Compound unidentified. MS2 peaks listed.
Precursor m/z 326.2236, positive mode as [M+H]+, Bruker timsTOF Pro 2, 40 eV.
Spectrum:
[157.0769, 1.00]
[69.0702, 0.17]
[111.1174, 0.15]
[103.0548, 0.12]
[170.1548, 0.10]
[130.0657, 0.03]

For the [M+H]+ case the neutral comes to 326.2236 - 1.0073 = 325.2163 Da.
Tolerance 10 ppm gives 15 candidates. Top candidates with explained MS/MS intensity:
C17H28FN3O2 -0.7 ppm, 34%
C18H32NO2P -2.3 ppm, 34%
C20H27N3O +2.8 ppm, 100%
C13H24FN9 +7.5 ppm, 30%
C17H31N3OS -7.6 ppm, 34%
C20H27N3O accounts for the largest share of fragment intensity and is selected (+2.8 ppm, RDBE 9).
Peak-by-peak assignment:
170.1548 C10H20NO+, loss of C10H8N2
157.0769 C10H9N2+, loss of C10H19NO
111.1174 C8H15+, loss of C12H13N3O
103.0548 C8H7+, loss of C12H21N3O
69.0702 C5H9+, loss of C15H19N3O
Best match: [nH]1cc(-c2ccccc2)nc1CN(C)C(=O)C(C)(C)C1CCCC1 [C20H27N3O]
